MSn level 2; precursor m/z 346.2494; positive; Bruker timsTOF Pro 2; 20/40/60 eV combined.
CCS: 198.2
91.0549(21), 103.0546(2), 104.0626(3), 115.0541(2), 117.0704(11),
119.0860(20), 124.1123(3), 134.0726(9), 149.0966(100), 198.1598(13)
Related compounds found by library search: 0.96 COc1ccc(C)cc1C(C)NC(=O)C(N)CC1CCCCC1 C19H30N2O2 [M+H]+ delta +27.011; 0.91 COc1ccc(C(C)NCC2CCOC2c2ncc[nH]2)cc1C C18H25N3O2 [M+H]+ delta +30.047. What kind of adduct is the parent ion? [M+H]+. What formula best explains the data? C20H31N3O2. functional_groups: amide, methoxy, secondary amine, tertiary amine, benzene ring, piperidine. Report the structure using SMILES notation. COc1ccc(C)cc1C(C)NCC(=O)NC1CCN(C2CC2)CC1.
